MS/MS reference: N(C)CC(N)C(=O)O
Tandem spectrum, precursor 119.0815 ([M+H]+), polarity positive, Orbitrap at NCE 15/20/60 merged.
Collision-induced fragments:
42.034 20 C2H4N+
44.049 100 C2H6N+
56.049 16 C3H6N+
58.029 6 C2H4NO+
70.029 2 C3H4NO+
73.076 19 C3H9N2+
76.039 27 C2H6NO2+
88.039 30 C3H6NO2+
102.055 73 C4H8NO2+
119.081 37 C4H11N2O2+
